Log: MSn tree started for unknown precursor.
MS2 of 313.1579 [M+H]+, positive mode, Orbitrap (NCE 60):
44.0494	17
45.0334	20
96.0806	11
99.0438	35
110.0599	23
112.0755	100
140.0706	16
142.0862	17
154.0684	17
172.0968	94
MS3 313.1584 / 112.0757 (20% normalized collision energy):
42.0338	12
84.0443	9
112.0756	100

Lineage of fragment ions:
C15H25N2O3S+, minus C9H15NO2S gives C6H10NO+
Formula	C15H24N2O3S
Smiles	COC1(C(=O)O)CCN(Cc2nc(C(C)(C)C)cs2)CC1
